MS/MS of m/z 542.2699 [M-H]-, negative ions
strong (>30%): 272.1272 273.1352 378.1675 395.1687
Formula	C27H35F2N7O3
Class	Pyrimidodiazepines
Smiles	COc1cc(C(=O)NC2CCN(C)CC2)ccc1Nc1ncc2c(n1)N(C1CCCC1)CC(F)(F)C(=O)N2C
Instrument	Orbitrap ID-X
Collision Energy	NCE 60
